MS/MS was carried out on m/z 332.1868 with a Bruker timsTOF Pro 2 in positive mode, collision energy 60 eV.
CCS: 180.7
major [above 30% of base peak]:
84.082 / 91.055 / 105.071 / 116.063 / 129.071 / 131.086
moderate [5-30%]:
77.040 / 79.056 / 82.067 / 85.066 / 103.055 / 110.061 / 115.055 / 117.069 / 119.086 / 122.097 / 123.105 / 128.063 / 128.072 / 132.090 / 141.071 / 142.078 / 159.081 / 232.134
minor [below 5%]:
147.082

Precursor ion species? [M+H]+. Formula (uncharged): C19H25NO4. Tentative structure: Cc1ccc(C2OCCCC2C(=O)N2CCC(C)(C(=O)O)C2)cc1.
